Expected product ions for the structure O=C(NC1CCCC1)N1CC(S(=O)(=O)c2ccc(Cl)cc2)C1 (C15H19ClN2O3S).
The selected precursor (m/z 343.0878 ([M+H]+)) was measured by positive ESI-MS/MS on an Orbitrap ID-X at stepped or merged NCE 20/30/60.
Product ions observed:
intense | 232.0195	158.9665	56.0494
moderate | 343.0874	130.9714	275.0255	139.0056	69.0696	174.9616
faint | 257.9987	125.0150
